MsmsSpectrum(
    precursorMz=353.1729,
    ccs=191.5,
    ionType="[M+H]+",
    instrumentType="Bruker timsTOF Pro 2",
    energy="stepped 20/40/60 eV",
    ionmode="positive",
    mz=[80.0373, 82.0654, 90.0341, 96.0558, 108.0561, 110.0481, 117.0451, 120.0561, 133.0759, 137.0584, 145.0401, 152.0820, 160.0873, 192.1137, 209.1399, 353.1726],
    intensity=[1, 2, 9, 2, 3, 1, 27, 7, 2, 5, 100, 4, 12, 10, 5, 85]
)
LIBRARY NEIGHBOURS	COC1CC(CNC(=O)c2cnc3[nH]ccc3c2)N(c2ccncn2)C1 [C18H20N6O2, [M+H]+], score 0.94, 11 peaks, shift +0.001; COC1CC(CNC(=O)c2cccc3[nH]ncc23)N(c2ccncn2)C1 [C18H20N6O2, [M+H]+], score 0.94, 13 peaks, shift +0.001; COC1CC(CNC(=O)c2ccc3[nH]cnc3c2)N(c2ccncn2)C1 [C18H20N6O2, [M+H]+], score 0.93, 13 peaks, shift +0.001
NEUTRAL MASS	352.1648
CANDIDATE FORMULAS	C15H29O7P (+1.5 ppm), C18H20N6O2 (+2.4 ppm), C13H21ClN10 (+4.8 ppm), C17H30ClFO2S (+4.9 ppm); 57 CHNOPSFCl formulas within 10 ppm
FORMULA	C18H20N6O2
PRECURSOR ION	C18H21N6O2+
FRAGMENTS	192.1137 C10H14N3O+, 160.0873 C9H10N3+, 145.0401 C8H5N2O+, 120.0561 C6H6N3+, 117.0451 C7H5N2+
RDBE	12
SMILES	COC1CC(CNC(=O)c2ccc3[nH]ncc3c2)N(c2ccncn2)C1
